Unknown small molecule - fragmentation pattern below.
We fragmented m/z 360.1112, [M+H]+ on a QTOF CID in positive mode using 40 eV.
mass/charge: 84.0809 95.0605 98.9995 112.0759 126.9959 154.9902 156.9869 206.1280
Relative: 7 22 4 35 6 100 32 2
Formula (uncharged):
C18H18ClN3O3
Which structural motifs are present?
amide, phenol, benzene ring, pyridine, piperidine, aryl chloride
Annotated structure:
O=C(Nc1ccccn1)C1CCN(C(=O)c2ccc(O)c(Cl)c2)CC1
